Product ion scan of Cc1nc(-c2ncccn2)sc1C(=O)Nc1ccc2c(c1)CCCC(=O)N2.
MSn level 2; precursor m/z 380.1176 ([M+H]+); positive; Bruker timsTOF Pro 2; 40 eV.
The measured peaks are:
m/z,intensity,ion
73.011,2,
134.071,2,
137.017,3,
168.083,4,
176.028,14,C8H6N3S+
178.044,57,C8H8N3S+
204.023,100,C9H6N3OS+
380.118,10,C19H18N5O2S+
